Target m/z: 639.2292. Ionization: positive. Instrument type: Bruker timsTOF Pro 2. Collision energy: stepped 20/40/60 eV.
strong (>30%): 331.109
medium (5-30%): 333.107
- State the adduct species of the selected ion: [2M+Na]+
- Determine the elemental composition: C15H20N2O3S
